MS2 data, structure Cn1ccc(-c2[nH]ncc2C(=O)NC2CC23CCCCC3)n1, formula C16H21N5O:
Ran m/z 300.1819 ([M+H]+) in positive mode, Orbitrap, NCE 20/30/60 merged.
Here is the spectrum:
65.0383:2 [C5H5+]; 67.0539:3 [C5H7+]; 92.0492:5 [C6H6N+];
119.0602:8; 120.0554:6 [C6H6N3+]; 148.0504:7 [C7H6N3O+];
175.0615:100 [C8H7N4O+]; 192.0879:4 [C8H10N5O+]; 204.0879:3 [C9H10N5O+];
300.1820:7 [C16H22N5O+]
